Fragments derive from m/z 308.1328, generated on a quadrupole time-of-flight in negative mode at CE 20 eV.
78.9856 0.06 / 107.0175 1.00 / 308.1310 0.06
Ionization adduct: [M-H]-. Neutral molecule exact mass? 309.1399. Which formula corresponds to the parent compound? C16H23NO3S. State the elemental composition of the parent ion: C16H22NO3S-. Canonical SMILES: CC(C(=O)NC1CCCCC1c1ccccc1)S(C)(=O)=O.
